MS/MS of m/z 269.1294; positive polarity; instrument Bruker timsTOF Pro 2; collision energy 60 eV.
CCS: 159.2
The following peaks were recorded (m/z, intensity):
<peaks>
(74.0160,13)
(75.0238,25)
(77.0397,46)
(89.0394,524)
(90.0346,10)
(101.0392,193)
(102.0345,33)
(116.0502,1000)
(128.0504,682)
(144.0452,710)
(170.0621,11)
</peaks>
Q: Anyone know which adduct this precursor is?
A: [M+H]+
Q: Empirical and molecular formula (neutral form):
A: C16H16N2O2
Q: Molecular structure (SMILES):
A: C=CCN(CC=C)C(=O)c1c(O)cnc2ccccc12
